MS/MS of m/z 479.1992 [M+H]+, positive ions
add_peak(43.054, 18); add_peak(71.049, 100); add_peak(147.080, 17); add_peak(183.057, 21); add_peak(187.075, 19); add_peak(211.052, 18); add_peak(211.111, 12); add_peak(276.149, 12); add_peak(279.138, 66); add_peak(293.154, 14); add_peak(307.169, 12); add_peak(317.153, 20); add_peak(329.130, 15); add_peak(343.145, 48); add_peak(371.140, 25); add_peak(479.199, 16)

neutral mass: 478.1922
candidate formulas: C26H32ClFO5 (-0.6 ppm), C27H30N2O4S (-1.5 ppm), C18H29F3N8S2 (+2.2 ppm), C18H38O10S2 (+2.7 ppm), C20H30N8O2S2 (-2.9 ppm); 143 CHNOPSFCl formulas within 5 ppm
formula: C26H32ClFO5
fragments: 371.140 C22H24ClO3+, 343.145 C21H24ClO2+, 279.138 C19H19O2+, 183.057 C10H12ClO+, 71.049 C4H7O+
class: Lipids and lipid-like molecules > Steroids and steroid derivatives > Pregnane steroids
smiles: CCCC(=O)OC1(C(=O)CCl)C(C)CC2C3CCC4=CC(=O)C=CC4(C)C3(F)C(=O)CC21C
name: clobetasone butyrate
instrument: Orbitrap ID-X
collision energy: NCE 20
